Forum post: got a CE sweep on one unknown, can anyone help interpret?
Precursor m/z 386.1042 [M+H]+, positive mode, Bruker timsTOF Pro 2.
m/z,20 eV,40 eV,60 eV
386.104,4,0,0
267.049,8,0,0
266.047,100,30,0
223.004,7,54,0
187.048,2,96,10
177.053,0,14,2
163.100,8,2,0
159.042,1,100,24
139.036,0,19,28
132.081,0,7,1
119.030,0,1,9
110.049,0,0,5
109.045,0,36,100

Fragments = 266.047 C10H11F3NO2S+; 223.004 C8H6F3O2S+; 159.042 C8H6F3+
Formula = C18H18F3NO3S
Smiles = O=S(=O)(c1ccc(CC(F)(F)F)cc1)N1CCOCC1c1ccccc1
Name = 3-phenyl-4-[4-(2,2,2-trifluoroethyl)benzenesulfonyl]morpholine
